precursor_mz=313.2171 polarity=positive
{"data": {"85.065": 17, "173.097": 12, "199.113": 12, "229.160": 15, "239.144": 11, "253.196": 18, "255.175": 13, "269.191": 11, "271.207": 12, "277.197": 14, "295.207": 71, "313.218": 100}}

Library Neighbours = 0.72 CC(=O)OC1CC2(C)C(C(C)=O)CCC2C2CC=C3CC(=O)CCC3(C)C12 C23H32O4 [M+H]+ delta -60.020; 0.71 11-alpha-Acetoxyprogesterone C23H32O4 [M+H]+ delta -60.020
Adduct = [M+H]+
Neutral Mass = 312.2089
Formula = C21H28O2
Fragments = 295.207 C21H27O+; 253.196 C19H25+; 85.065 C5H9O+
Class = Steroids and steroid derivatives / Pregnane steroids
Name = Pregna-4,6-diene-3,20-dione
Smiles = CC(=O)C1CCC2C3C=CC4=CC(=O)CCC4(C)C3CCC12C
Instrument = Orbitrap ID-X
Collision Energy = NCE 20
